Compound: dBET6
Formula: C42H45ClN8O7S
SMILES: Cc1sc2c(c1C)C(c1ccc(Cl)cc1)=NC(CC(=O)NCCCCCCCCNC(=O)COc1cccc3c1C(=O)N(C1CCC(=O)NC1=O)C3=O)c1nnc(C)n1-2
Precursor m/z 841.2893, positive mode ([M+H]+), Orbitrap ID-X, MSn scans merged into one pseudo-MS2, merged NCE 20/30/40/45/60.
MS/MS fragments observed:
s [> 30 %]: m/z 341.062; 383.074
m [5–30 %]: m/z 150.037; 204.059 [C10H10N3S+]; 218.075 [C11H12N3S+]; 238.056; 246.070 [C12H12N3OS+]; 273.025; 274.045; 287.067; 289.057; 300.034; 314.052; 340.067; 342.070; 355.076
